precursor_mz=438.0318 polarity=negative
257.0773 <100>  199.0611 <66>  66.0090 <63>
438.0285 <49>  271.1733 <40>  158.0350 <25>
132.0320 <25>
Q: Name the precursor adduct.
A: [M-H]-
Q: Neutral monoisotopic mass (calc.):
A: 439.0392
Q: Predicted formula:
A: C18H14BrN7O2
Q: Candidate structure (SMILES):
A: COc1ccccc1Nc1nc2nonc2nc1NN=Cc1ccc(Br)cc1
Q: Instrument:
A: Orbitrap ID-X
Q: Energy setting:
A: stepped or merged NCE 20/30/60
